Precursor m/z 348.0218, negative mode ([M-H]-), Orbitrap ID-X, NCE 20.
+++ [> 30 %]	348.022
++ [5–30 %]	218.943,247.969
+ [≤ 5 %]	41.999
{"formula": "C11H16IN3O2", "fragments": "247.969 C6H7IN3-; 218.943 C5H4IN2-", "smiles": "CC(C)(C)OC(=O)N1CCc2nc(I)[nH]c2C1"}
